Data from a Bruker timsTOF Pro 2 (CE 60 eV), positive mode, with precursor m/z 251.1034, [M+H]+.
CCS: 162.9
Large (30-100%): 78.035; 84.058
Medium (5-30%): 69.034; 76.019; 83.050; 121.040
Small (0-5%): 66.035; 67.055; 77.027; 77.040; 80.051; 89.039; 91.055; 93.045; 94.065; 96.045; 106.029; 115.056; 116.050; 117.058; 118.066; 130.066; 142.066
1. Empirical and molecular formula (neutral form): C12H14N2O4
2. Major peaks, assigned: 121.040 C6H5N2O+; 93.045 C5H5N2+; 84.058 C5H8O+; 83.050 C5H7O+; 80.051 C5H6N+; 78.035 C5H4N+; 76.019 C5H2N+; 69.034 C4H5O+
3. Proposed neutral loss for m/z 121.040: C6H10O3
4. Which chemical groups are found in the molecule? carboxylic acid, amide, pyridine
5. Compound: 4-[(3-methyloxolan-3-yl)carbamoyl]pyridine-2-carboxylic acid
6. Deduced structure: CC1(NC(=O)c2ccnc(C(=O)O)c2)CCOC1
